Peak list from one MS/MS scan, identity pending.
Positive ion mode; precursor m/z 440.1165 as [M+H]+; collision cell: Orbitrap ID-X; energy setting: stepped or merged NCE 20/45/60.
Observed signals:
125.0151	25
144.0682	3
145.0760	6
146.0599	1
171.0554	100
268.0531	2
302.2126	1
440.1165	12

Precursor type [M+H]+; M(neutral) = 440.1165 - 1.0073 = 439.1092 Da.
Candidates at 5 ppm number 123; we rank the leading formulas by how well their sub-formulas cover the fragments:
C21H15F2N5O4 0.0 ppm, 99%
C12H17F3N9O4P -0.2 ppm, 99%
C19H18ClN9S -0.5 ppm, 99%
C26H18ClN3O2 +1.1 ppm, 99%
C25H18N3O3P +1.5 ppm, 99%
The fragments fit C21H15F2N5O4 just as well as C26H18ClN3O2, but the true formula is C26H18ClN3O2 (+1.1 ppm, RDBE 19).
Reading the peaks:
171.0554 C10H7N2O+, loss of C16H12ClNO
145.0760 C9H9N2+, loss of C17H10ClNO2
125.0151 C7H6Cl+, loss of C19H13N3O2; chlorobenzyl
Solution: Entasobulin (C26H18ClN3O2), SMILES O=C(Nc1ccc2ncccc2c1)C(=O)c1cn(Cc2ccc(Cl)cc2)c2ccccc12.
